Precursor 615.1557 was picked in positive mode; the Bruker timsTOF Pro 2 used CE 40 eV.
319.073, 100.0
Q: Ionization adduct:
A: [2M+Na]+
Q: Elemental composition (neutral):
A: C13H16N2O4S
